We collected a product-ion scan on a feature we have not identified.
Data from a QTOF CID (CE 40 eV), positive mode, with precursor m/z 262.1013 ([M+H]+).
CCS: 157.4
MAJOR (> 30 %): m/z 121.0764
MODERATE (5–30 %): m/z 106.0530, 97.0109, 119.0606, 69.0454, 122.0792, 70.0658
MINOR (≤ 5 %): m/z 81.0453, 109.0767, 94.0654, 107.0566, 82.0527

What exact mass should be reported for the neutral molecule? 261.0936. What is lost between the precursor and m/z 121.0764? C6H7NOS. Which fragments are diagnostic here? 70.0658 = pyrrolinium (proline/pyrrolidine immonium). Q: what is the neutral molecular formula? C13H15N3OS. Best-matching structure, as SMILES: c1(CC(=O)N2CCCC2c2ncc[nH]2)cccs1.
